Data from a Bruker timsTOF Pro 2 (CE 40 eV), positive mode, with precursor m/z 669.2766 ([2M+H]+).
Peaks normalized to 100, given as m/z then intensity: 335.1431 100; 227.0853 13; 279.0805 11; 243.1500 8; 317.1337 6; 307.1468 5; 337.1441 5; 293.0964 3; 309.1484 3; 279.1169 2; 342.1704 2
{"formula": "C17H22N2O3S", "smiles": "C=C1CC(C)(C(=O)Nc2ccc(C)c(N3CCCS3(=O)=O)c2)C1", "name": "N-[3-(1,1-dioxo-1lambda6,2-thiazolidin-2-yl)-4-methylphenyl]-1-methyl-3-methylidenecyclobutane-1-carboxamide"}
